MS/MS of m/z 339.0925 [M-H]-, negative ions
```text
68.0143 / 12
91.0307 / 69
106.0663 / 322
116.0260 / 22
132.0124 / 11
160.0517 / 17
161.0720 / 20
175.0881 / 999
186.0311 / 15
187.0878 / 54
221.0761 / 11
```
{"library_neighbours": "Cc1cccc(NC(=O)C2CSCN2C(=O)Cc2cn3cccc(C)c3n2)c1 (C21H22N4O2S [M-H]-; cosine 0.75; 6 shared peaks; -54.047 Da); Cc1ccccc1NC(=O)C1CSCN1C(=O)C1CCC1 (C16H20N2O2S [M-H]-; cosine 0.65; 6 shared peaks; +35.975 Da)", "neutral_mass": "340.0994", "formula": "C17H16N4O2S", "fragments": "187.0878 C11H11N2O-, 175.0881 C10H11N2O-, 106.0663 C7H8N-, 91.0307 C5H3N2-", "groups": "amide, nitrile, thioether, benzene ring", "smiles": "Cc1ccc(NC(=O)C2CSCN2C(=O)c2c[nH]c(C#N)c2)cc1", "instrument": "Bruker timsTOF Pro 2", "collision_energy": "40 eV", "ccs": "185.5"}
